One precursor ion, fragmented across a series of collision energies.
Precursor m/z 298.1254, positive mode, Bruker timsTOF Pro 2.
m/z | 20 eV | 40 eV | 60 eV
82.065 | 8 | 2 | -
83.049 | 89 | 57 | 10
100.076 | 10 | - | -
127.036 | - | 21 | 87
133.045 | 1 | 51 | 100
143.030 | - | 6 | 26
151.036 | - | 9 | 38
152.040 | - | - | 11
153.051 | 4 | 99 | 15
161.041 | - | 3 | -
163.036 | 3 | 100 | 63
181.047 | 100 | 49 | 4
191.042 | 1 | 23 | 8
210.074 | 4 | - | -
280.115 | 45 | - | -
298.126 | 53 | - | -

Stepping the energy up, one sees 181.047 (C10H7F2O+) lose its lead to 133.045 (C9H6F+).
{"adduct": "[M+H]+", "fragments": "280.115 C15H16F2NO2+; 181.047 C10H7F2O+; 163.036 C10H5F2+; 153.051 C9H7F2+; 151.036 C9H5F2+; 143.030 C10H4F+; 133.045 C9H6F+; 127.036 C7H5F2+", "formula": "C15H17F2NO3", "smiles": "O=C(NCC1(O)CCOC1)C1CC1c1ccc(F)c(F)c1"}
